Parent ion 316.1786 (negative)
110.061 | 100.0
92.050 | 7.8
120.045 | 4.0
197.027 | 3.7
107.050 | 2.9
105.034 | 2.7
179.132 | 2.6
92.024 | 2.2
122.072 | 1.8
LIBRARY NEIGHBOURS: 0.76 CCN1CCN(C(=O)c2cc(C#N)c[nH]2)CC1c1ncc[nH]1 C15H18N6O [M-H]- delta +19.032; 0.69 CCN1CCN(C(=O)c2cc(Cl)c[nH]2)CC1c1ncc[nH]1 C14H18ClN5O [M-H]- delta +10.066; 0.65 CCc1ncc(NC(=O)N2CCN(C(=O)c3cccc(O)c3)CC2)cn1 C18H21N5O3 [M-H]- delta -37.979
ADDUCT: [M-H]-
FORMULA: C16H23N5O2
PRECURSOR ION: C16H22N5O2-
SMILES: CCN1CCN(C(=O)c2cc(C(C)C)on2)CC1c1ncc[nH]1
INSTRUMENT: Bruker timsTOF Pro 2
COLLISION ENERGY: 60 eV
CCS: 174.1
